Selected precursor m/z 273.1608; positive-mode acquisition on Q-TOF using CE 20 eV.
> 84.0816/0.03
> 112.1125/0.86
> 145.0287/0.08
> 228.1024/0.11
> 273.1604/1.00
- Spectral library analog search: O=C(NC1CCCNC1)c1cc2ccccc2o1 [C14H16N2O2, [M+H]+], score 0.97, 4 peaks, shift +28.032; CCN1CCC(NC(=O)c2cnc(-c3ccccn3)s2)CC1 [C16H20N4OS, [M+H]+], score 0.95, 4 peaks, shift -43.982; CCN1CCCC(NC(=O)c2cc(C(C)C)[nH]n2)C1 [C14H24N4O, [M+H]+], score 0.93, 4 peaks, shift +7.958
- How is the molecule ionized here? [M+H]+
- Which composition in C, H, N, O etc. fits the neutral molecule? C16H20N2O2
- NEUTRAL_LOSSES: C2H7N (dimethylamine or ethylamine) to 228.1024
- rdbe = 8
- Connectivity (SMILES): CCN1CCCC(NC(=O)c2coc3ccccc23)C1
